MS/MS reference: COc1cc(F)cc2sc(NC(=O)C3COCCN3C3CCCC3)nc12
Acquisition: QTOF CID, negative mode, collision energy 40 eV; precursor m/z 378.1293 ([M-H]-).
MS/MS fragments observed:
MZ = np.array([180.9876,181.9960,197.0196,208.9829,378.1298])
rel = np.array([4,11,21,100,22])
label = ["C7H2FN2OS-","C7H3FN2OS-","C8H6FN2OS-","C8H2FN2O2S-","C18H21FN3O3S-"]
